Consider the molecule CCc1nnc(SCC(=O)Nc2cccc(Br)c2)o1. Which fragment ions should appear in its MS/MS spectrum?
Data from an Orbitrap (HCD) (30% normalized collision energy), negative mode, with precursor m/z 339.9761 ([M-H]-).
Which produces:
129.0121 [100]
265.9925 [89]
194.9555 [56]
57.9751 [19]
112.0510 [18]
41.9980 [17]
97.0401 [14]
283.9490 [13]
